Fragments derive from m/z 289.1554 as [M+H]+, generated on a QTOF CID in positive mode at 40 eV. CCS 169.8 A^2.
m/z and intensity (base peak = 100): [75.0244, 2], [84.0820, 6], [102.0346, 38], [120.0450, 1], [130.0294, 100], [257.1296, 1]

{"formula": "C16H20N2O3", "smiles": "COCC1CN(C(=O)c2ccc(C#N)cc2)CC(C)(C)O1"}
